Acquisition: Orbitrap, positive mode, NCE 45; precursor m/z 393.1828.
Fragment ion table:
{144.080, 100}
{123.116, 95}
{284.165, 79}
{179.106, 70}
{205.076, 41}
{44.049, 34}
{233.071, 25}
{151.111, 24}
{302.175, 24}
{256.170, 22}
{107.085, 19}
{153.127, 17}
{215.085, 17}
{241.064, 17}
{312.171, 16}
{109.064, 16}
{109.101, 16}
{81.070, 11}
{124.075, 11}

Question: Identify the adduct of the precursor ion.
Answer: [M+H]+
Question: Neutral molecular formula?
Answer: C20H28N2O4S
Question: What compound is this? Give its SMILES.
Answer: Cc1ccc(S(=O)(=O)N(C)C)cc1NC(=O)C12CCC(C)(C(=O)C1)C2(C)C
